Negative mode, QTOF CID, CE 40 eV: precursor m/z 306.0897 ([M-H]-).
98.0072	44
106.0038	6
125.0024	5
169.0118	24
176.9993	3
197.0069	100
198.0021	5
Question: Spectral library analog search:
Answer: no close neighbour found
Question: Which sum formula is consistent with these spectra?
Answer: C12H16F3N3OS
Question: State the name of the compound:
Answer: 3-(1-ethylcyclopropyl)-1-[2,2,2-trifluoro-1-(4-methyl-1,3-thiazol-2-yl)ethyl]urea
Question: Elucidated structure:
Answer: CCC1(NC(=O)NC(c2nc(C)cs2)C(F)(F)F)CC1
